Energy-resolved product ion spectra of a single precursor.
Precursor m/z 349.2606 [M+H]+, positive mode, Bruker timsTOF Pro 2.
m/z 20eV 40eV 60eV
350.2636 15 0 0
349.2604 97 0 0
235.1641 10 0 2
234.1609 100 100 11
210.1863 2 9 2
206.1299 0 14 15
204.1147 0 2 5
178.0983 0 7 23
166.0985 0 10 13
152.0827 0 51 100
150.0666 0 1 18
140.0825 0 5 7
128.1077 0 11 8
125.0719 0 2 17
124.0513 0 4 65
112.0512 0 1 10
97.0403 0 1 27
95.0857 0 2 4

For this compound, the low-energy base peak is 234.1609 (C13H20N3O+) and the high-energy base peak is 152.0827 (C7H10N3O+).
What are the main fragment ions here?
234.1609 C13H20N3O+; 206.1299 C11H16N3O+; 178.0983 C9H12N3O+; 166.0985 C8H12N3O+; 152.0827 C7H10N3O+; 150.0666 C7H8N3O+; 128.1077 C7H14NO+; 125.0719 C6H9N2O+
Neutral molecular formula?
C19H32N4O2
Enter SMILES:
CCn1ccnc(N2CCC(CCN3CC(C)OC(C)C3)CC2)c1=O
